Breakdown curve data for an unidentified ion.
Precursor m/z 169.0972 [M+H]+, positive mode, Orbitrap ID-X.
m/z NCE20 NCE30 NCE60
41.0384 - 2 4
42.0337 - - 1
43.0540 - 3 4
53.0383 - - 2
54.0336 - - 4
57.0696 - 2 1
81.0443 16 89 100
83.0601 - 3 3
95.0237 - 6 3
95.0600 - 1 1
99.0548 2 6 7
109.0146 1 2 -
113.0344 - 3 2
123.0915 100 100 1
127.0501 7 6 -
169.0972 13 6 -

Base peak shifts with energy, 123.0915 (C7H11N2+) first, then 81.0443 (C4H5N2+) at the top of the ramp.
Fragments	123.0915 C7H11N2+; 81.0443 C4H5N2+
Formula	C8H12N2O2
Smiles	CC(C)n1ccc(CC(=O)O)n1
